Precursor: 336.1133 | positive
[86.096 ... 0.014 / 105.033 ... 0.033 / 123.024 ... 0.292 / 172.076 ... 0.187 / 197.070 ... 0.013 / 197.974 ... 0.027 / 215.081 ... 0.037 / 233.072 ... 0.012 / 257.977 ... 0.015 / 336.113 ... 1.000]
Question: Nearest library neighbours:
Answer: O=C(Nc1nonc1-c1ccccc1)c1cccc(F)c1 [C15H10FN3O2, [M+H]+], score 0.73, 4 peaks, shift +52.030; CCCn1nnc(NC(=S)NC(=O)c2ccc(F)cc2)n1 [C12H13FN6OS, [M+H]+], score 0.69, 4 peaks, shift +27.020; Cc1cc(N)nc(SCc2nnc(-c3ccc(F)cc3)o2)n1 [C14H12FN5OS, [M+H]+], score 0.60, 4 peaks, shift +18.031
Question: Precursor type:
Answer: [M+H]+
Question: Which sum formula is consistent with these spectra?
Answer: C19H14FN3O2
Question: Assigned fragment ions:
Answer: 172.076 C11H10NO+
Question: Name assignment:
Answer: 5-(3-fluorophenyl)-3-[(5-methyl-2-phenyl-1,3-oxazol-4-yl)methyl]-1,2,4-oxadiazole
Question: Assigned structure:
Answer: Cc1oc(-c2ccccc2)nc1Cc1noc(-c2cccc(F)c2)n1
Question: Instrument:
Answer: Orbitrap ID-X
Question: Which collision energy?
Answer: 20% (normalized)
